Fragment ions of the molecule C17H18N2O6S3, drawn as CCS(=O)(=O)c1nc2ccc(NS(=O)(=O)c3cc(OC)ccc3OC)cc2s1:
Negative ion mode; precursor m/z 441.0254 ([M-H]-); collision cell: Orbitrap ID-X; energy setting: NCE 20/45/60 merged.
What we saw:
intense, over 30% at m/z 441.0252, 347.0161.
moderate, 5 to 30% at m/z 349.0318, 348.0234, 283.0540, 269.0381, 257.0510, 255.0227, 254.0149, 253.0432, 253.0073, 238.0203, 227.0035, 213.9962, 199.0063, 149.0171, 148.0092, 147.0016, 121.0289, 57.9750.
